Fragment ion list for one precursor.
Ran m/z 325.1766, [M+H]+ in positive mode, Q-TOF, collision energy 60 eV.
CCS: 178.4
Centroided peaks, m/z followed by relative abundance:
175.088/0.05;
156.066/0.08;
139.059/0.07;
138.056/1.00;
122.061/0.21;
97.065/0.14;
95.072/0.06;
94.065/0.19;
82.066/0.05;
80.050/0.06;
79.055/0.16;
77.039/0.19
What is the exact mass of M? 324.1685. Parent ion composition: C16H25N2O5+. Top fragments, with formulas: 138.056 C7H8NO2+; 122.061 C7H8NO+; 94.065 C6H8N+. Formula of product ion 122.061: C7H8NO+. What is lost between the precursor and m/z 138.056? C9H17NO3. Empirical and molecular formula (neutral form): C16H24N2O5. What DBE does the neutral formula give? 6. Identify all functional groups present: carboxylic acid, amide. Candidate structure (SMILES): CCOC1CC(NC(=O)c2cc(C(C)C)on2)(C(=O)O)C1(C)C.
